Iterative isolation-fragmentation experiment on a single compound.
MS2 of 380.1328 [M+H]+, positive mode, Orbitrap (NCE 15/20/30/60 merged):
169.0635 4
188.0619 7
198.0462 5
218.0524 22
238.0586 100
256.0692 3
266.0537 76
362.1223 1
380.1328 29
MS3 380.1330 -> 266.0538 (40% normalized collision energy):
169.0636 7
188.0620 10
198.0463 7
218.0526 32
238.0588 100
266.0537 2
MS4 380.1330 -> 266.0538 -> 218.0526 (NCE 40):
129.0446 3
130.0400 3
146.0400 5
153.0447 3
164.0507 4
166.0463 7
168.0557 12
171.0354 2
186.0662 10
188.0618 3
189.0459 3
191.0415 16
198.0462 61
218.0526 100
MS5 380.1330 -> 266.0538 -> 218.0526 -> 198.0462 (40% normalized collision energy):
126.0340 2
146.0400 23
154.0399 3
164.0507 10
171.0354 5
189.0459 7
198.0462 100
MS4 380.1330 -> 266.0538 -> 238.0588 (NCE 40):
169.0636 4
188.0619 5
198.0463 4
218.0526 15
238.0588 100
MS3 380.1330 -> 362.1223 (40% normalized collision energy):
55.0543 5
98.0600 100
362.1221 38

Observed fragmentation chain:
C17H17F3N5O2+ -(C5H10N2O)-> C12H7F3N3O+ -(CHFO)-> C11H6F2N3+ -(FH)-> C11H5FN3+
C17H17F3N5O2+ -(C5H10N2O)-> C12H7F3N3O+ -(CO)-> C11H7F3N3+
C17H17F3N5O2+ -(H2O)-> C17H15F3N5O+
1. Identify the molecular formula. C17H16F3N5O2
2. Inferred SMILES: O=C1CC(CNC(=O)c2cccc(Nc3nccc(C(F)(F)F)n3)c2)CN1
3. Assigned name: N-[(5-oxopyrrolidin-3-yl)methyl]-3-{[4-(trifluoromethyl)pyrimidin-2-yl]amino}benzamide
